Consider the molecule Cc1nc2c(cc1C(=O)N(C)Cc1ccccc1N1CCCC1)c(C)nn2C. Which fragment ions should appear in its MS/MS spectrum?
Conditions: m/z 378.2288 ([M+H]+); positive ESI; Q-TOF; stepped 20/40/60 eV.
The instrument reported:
91.055:5[C7H7+] 118.066:9[C8H8N+] 158.097:4[C11H12N+] 160.113:100[C11H14N+] 188.083:31[C10H10N3O+] 378.230:12[C22H28N5O+]
Collision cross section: 197.0
